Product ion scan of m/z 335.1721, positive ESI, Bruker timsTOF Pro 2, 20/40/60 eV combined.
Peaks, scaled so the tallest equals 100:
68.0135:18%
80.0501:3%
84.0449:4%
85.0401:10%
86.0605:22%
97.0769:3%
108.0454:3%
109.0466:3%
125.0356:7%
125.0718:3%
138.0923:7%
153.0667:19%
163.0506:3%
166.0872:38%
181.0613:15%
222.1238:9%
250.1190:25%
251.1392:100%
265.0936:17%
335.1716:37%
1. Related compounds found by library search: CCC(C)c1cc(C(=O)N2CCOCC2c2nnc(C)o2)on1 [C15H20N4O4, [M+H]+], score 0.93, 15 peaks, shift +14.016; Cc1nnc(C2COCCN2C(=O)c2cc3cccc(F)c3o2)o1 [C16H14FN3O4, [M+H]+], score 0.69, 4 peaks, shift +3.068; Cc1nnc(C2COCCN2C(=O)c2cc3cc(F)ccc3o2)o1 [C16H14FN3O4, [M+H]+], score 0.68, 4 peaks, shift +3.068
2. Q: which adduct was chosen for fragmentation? [M+H]+
3. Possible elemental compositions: C16H22N4O4 (+2.1 ppm), C16H30O3S2 (+3.6 ppm), C14H27FN4S2 (-3.9 ppm), C10H23N8O3P (+5.2 ppm); 33 CHNOPSFCl formulas within 10 ppm
4. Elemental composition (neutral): C16H22N4O4
5. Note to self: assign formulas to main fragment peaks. 251.1392 C13H19N2O3+; 166.0872 C9H12NO2+; 153.0667 C7H9N2O2+; 86.0605 C4H8NO+; 68.0135 C3H2NO+
6. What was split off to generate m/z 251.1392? C3H4N2O
7. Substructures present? amide, morpholine
8. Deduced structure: N1(C(=O)c2cc(C(CC)CC)no2)CCOCC1c1nnc(C)o1
9. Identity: 3-(5-methyl-1,3,4-oxadiazol-2-yl)-4-[3-(pentan-3-yl)-1,2-oxazole-5-carbonyl]morpholine
